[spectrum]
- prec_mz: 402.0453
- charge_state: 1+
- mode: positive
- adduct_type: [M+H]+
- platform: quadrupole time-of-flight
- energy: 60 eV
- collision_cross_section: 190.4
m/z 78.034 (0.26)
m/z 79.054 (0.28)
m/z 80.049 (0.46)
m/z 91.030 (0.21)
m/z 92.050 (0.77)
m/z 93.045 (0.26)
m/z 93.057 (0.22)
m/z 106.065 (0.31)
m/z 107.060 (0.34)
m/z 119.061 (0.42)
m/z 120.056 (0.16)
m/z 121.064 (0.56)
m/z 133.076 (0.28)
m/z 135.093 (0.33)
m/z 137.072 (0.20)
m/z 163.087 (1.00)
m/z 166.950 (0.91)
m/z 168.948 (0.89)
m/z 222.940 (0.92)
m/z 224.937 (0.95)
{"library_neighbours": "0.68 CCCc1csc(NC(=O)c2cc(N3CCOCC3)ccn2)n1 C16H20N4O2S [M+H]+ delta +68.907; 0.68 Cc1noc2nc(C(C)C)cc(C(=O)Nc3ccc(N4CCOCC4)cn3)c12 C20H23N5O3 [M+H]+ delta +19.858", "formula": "C18H16BrN3O3", "fragments": "222.940 C9H4BrO2+, 166.950 C7H4Br+, 163.087 C9H11N2O+, 119.061 C7H7N2+, 80.049 C5H6N+", "smiles": "O=C(Nc1ccc(N2CCOCC2)cn1)c1cc2cccc(Br)c2o1"}
